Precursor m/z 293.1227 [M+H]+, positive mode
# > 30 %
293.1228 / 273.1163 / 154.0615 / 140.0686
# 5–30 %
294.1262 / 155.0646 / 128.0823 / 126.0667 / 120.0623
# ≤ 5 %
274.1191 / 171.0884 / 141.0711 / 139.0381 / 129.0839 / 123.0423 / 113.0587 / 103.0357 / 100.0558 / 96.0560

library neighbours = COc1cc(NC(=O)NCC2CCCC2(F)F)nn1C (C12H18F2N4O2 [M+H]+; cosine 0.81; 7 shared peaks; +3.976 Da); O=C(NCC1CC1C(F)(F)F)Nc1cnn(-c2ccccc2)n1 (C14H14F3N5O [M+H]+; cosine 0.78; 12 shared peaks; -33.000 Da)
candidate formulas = C11H15F3N4O2 (+2.4 ppm), C9H20F3N2O3P (-3.2 ppm), C13H21FO4S (+3.3 ppm), C16H18ClFN2 (+4.0 ppm), C11H18F2N4OS (-5.2 ppm); 25 CHNOPSFCl formulas within 10 ppm
formula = C11H15F3N4O2
fragments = 273.1163 C11H15F2N4O2+, 154.0615 C6H8N3O2+, 140.0686 C5H9F3N+, 128.0823 C5H10N3O+, 120.0623 C5H8F2N+
neutral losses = FH (hydrogen fluoride) to 273.1163
groups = methoxy; urea; pyrazole; trifluoromethyl
smiles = COc1nn(C)cc1NC(=O)NCC1CC1C(F)(F)F
instrument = Bruker timsTOF Pro 2
collision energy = 20 eV
ccs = 164.7
